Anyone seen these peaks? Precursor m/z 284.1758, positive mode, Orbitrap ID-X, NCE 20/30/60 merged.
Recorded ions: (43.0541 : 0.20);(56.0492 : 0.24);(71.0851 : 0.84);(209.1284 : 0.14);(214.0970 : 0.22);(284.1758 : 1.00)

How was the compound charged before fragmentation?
[M+H-H2O]+
Formula:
C17H23N3O2
Structure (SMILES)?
CCCC(C)C(=O)Nc1c(C)n(C)n(-c2ccccc2)c1=O
